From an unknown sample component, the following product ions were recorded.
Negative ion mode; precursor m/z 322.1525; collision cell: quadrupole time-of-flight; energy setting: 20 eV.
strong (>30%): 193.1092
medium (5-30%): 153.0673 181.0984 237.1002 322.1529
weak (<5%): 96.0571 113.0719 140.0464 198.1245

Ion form [M-H]-; neutral M computed as 322.1525 + 1.0073 = 323.1598.
26 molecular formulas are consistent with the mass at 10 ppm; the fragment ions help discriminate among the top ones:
C14H21N5O4 +1.3 ppm, 100%
C12H26N3O5P -3.8 ppm, 100%
C12H18FN9O -6.4 ppm, 100%
C12H20F3N5O2 +8.9 ppm, 100%
Result: C14H21N5O4 (+1.3 ppm, RDBE 7). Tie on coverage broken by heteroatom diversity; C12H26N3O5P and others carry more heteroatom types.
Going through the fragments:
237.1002 C10H13N4O3-, loss of C4H7NO
193.1092 C9H13N4O-, loss of C5H7NO3
181.0984 C9H13N2O2-, loss of C5H7N3O2
153.0673 C7H9N2O2-, loss of C7H11N3O2
113.0719 C5H9N2O-, loss of C9H11N3O3
Q: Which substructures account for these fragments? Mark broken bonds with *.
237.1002 *N1CCCC1C(=O)Nc1ccn(CC(=O)O)n1
193.1092 *Cn1ccc(NC(=O)C2CCCN2*)n1
181.0984 *C(=O)C1CCCN1C(=O)NC(C)C
Compound: CC(C)NC(=O)N1CCCC1C(=O)Nc1ccn(CC(=O)O)n1; Formula: C14H21N5O4
Stereochemical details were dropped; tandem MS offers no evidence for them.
